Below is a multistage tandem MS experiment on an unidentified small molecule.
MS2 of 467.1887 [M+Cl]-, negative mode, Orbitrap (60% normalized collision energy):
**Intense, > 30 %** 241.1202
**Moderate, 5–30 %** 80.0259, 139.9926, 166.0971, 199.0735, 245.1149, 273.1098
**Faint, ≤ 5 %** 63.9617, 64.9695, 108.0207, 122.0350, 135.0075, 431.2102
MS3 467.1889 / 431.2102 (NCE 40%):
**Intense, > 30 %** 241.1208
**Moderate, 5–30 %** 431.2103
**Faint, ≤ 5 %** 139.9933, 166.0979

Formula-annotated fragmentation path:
C22H32ClN4O3S-, minus ClH gives C22H31N4O3S-
Chemical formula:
C22H32N4O3S
Tentative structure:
CCN(C1CCCCC1)S(=O)(=O)c1ccc(C(=O)Nc2cc(C)nn2C(C)C)cc1
